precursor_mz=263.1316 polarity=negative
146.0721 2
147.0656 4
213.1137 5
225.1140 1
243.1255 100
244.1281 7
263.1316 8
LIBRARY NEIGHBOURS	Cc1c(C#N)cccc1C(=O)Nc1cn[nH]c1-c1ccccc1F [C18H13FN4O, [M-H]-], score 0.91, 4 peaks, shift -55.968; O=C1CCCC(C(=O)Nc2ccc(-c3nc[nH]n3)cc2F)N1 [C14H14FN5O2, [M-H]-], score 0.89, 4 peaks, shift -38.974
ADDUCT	[M-H]-
NEUTRAL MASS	264.1386
FORMULA	C13H17FN4O
PRECURSOR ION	C13H16FN4O-
FRAGMENTS	243.1255 C13H15N4O-; 213.1137 C12H13N4-
NEUTRAL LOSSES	FH (hydrogen fluoride) to 243.1255
SMILES	Cc1nnc(N2CCCC(F)(CO)C2)c(C#N)c1C
NAME	3-[3-fluoro-3-(hydroxymethyl)piperidin-1-yl]-5,6-dimethylpyridazine-4-carbonitrile
INSTRUMENT	Bruker timsTOF Pro 2
COLLISION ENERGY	20 eV
CCS	158.5
